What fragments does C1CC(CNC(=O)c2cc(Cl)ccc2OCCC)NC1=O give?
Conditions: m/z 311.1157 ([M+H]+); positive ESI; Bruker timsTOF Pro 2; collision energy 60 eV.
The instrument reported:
[154.990   70% C7H4ClO2+ / 141.011   25% C7H6ClO+ / 126.995   59% C6H4ClO+ / 125.016   14% C7H6Cl+ / 116.063   7% C9H8+ / 115.055   7% C9H7+ / 113.016   7% C6H6Cl+ / 103.055   6% C8H7+ / 99.000   100% C5H4Cl+ / 77.039   17% C6H5+ / 72.984   20%]
CCS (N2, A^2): 178.0
